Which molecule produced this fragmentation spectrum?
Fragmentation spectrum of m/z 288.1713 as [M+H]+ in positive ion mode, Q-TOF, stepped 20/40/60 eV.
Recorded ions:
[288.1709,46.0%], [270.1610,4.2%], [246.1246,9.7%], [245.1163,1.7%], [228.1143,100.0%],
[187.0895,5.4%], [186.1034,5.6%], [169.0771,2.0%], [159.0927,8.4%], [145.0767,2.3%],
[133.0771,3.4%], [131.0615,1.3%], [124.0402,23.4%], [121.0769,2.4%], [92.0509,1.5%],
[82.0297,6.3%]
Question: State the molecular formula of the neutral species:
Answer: C16H21N3O2
Question: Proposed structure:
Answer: Cc1nc(C(=O)Nc2ccccc2N(C)C(C)C)c(C)o1
